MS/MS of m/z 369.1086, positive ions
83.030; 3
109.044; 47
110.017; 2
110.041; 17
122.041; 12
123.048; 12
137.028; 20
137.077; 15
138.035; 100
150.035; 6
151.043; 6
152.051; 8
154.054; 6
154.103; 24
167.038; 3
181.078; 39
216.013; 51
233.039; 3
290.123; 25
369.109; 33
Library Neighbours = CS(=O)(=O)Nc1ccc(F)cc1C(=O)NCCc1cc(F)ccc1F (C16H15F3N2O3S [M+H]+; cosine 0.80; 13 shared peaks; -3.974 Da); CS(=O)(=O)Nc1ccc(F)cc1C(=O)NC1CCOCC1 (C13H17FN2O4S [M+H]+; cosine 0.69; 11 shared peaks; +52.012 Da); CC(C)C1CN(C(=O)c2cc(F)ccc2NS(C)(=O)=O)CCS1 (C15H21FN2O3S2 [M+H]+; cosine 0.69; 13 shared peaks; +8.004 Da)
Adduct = [M+H]+
Neutral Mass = 368.1006
Candidate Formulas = C11H18ClFN6O5 (+0.5 ppm), C17H18F2N2O3S (+1.9 ppm), C22H21ClOS (+3.2 ppm), C11H21Cl2F3N4O2 (+5.3 ppm), C14H19ClF6O2 (+9.6 ppm); 141 CHNOPSFCl formulas within 10 ppm
Formula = C17H18F2N2O3S
Groups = amide; aniline nitrogen; sulfonamide; benzene ring; aryl fluoride
Smiles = CC(Cc1ccccc1F)NC(=O)c1cc(F)ccc1NS(C)(=O)=O
Instrument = Bruker timsTOF Pro 2
Collision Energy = 20/40/60 eV combined
Ccs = 175.8
